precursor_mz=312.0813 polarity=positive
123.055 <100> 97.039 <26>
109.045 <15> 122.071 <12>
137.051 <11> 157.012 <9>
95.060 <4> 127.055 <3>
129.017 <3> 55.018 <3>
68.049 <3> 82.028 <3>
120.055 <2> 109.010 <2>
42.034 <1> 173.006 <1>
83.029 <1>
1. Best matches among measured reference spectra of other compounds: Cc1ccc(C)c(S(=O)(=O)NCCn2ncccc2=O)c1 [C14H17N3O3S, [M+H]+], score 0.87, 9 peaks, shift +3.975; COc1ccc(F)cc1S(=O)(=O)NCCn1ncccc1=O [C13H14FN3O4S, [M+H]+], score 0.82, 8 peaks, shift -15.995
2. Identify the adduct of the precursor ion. [M+H]+
3. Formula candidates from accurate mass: C13H14FN3O3S (+0.1 ppm), C11H16F3N3S2 (+0.8 ppm), C12H13N3O7 (-4.3 ppm); 31 CHNOPSFCl formulas within 5 ppm
4. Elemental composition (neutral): C13H14FN3O3S
5. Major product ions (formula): 157.012 C7H6FOS+, 123.055 C6H7N2O+, 122.071 C6H8N3+, 109.045 C7H6F+, 97.039 C4H5N2O+, 95.060 C5H7N2+
6. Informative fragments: 109.045 = fluorobenzyl
7. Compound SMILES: c1cc(S(=O)(=O)NCCn2ncccc2=O)cc(C)c1F
8. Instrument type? Orbitrap ID-X
9. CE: 60% (normalized)
